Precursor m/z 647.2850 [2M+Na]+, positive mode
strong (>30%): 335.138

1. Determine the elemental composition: C18H20N2O3
2. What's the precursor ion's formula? C36H40N4NaO6+
3. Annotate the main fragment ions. 335.138 C18H20N2NaO3+
4. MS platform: Bruker timsTOF Pro 2
5. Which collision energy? stepped 20/40/60 eV
6. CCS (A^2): 264.3
